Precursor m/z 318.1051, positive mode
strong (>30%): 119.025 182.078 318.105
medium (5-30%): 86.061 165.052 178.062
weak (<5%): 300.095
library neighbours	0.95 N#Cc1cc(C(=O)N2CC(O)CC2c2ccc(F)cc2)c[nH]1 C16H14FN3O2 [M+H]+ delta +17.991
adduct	[M+H]+
candidate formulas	C16H13F2N3O2 (+0.8 ppm), C15H18ClF2NO2 (-5.0 ppm), C11H16FN5O3S (+6.4 ppm); 56 CHNOPSFCl formulas within 10 ppm
formula	C16H13F2N3O2
smiles	N#Cc1cc(C(=O)N2CC(O)CC2c2ccc(F)c(F)c2)c[nH]1
instrument	Bruker timsTOF Pro 2
collision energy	20 eV
ccs	174.5
